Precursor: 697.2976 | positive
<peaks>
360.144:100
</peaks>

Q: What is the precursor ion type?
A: [2M+Na]+
Q: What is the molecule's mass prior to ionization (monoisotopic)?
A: 337.1539
Q: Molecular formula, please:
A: C18H19N5O2
Q: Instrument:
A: Bruker timsTOF Pro 2
Q: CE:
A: 20/40/60 eV combined
Q: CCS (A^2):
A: 272.7
